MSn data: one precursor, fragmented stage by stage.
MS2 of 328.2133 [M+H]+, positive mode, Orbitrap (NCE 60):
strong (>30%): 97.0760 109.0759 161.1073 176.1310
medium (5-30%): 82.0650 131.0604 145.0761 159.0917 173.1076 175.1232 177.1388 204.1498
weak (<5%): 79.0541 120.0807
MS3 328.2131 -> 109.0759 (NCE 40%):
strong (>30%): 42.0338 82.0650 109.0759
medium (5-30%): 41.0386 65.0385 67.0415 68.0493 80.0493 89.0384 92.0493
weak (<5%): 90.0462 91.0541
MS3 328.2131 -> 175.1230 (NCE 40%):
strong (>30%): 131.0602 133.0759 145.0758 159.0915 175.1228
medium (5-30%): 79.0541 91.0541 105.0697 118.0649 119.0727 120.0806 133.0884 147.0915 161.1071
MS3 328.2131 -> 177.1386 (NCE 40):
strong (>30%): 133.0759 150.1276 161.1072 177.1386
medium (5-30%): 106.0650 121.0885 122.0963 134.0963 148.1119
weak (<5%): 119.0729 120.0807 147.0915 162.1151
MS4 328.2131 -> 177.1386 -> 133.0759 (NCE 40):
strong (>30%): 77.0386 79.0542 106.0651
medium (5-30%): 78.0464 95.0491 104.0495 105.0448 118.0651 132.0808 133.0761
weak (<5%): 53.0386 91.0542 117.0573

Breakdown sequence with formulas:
C18H26N5O+ -(C12H17N3O)-> C6H9N2+
C18H26N5O+ -(C7H11N3O)-> C11H15N2+
C18H26N5O+ -(C7H9N3O)-> C11H17N2+ -(C3H8)-> C8H9N2+
{"formula": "C18H25N5O", "smiles": "CCN(CC)c1ccc(C=NNC(=O)Cn2nc(C)cc2C)cc1"}
